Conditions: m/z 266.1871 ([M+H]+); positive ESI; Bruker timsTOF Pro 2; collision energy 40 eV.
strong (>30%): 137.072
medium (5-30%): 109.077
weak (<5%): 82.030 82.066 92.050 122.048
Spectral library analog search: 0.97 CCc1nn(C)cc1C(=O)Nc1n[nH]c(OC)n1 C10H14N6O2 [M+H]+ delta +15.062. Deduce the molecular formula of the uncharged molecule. C14H23N3O2. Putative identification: 1-(3-ethyl-1-methyl-1H-pyrazole-4-carbonyl)-4-methoxy-4-methylpiperidine. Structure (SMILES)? COC1(C)CCN(C(=O)c2cn(C)nc2CC)CC1.
